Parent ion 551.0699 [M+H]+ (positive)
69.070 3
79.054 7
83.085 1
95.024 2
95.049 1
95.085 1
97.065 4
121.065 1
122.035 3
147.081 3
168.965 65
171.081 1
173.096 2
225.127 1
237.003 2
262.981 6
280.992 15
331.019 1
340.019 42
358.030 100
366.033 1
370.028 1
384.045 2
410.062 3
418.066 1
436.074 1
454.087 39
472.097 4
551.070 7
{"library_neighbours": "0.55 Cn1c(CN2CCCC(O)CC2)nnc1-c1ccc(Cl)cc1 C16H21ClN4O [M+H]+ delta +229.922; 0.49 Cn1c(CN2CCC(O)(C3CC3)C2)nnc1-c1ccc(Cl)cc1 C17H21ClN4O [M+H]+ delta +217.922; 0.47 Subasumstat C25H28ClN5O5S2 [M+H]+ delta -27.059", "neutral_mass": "550.0634", "formula": "C21H23BrN6O5S", "smiles": "NS(=O)(=O)OCC1CC(Nc2ncncc2C(=O)c2ccn(Cc3cccc(Br)c3)n2)CC1O", "instrument": "Orbitrap ID-X", "collision_energy": "45% (normalized)"}
